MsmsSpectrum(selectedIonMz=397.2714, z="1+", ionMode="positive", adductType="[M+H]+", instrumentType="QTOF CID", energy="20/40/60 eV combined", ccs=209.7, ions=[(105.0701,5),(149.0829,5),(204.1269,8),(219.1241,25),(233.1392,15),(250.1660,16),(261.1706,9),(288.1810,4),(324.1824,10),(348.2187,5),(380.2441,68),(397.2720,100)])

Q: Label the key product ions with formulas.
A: 380.2441 C22H30N5O+, 348.2187 C21H26N5+, 324.1824 C18H22N5O+, 261.1706 C14H21N4O+, 250.1660 C12H20N5O+, 233.1392 C12H17N4O+, 219.1241 C11H15N4O+, 105.0701 C8H9+
Q: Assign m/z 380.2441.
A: C22H30N5O+
Q: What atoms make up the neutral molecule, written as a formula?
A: C22H32N6O
Q: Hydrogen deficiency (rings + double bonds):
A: 10
Q: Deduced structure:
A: COC1CC(CN)N(c2cc(N3CCN(CCc4ccccc4)CC3)ncn2)C1
Q: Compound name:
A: 1-[(2S,4S)-4-methoxy-1-{6-[4-(2-phenylethyl)piperazin-1-yl]pyrimidin-4-yl}pyrrolidin-2-yl]methanamine
